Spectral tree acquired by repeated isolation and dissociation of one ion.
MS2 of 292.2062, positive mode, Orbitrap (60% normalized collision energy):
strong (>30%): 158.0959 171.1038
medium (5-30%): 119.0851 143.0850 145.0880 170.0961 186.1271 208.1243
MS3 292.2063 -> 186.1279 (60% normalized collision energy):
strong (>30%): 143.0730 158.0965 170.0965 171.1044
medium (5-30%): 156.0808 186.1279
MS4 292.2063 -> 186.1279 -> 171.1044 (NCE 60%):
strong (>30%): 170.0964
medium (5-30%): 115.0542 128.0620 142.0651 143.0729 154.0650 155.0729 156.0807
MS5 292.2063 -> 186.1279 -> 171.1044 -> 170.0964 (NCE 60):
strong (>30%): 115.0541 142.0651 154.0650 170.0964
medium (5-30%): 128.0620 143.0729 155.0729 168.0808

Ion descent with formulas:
C21H26N+ -(C8H10)-> C13H16N+ -(CH3)-> C12H13N+ -(H)-> C12H12N+
adduct: [M+H-H2O]+
formula: C21H27NO
smiles: c1(C)cc(C)cc(C(O)(c2cc(C)cc(C)c2)C2CCCN2)c1
